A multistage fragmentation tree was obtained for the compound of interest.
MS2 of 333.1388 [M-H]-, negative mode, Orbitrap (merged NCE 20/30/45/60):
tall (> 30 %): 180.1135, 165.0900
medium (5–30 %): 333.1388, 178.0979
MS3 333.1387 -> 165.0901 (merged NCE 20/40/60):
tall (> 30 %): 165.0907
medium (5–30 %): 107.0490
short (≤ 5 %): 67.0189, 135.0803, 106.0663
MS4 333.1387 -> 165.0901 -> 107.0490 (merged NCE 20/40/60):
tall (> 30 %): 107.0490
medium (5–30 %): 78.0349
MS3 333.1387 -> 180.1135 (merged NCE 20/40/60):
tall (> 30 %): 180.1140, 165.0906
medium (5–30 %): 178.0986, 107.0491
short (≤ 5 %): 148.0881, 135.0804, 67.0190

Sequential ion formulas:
C16H21N4O2S- -(C8H10NOS)-> C8H11N3O- -(C3H6O)-> C5H5N3-
C16H21N4O2S- -(C7H7NOS)-> C9H14N3O-
- Anyone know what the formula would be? C16H22N4O2S
- What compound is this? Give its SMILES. CC(NC(=O)Nc1cc(C2CCCOC2)nn1C)c1cccs1
